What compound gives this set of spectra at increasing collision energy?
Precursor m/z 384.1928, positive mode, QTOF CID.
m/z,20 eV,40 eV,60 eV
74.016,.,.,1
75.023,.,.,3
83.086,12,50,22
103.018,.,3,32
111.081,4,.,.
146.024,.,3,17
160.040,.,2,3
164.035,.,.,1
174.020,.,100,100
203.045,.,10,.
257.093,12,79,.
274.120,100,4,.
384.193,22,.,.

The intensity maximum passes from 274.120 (C14H16N3O3+) at low energy to 174.020 (C9H4NO3+) at high energy.
State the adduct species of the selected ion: [M+H]+
Peak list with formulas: 274.120 C14H16N3O3+, 257.093 C14H13N2O3+, 174.020 C9H4NO3+, 146.024 C8H4NO2+, 103.018 C7H3O+, 83.086 C6H11+
Molecular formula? C21H25N3O4
Please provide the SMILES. O=C1NC(=O)c2cc(C(=O)N3CCC(NC(=O)C4CCCCC4)CC3)ccc21
Annotated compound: N-[1-(1,3-dioxo-2,3-dihydro-1H-isoindole-5-carbonyl)piperidin-4-yl]cyclohexanecarboxamide
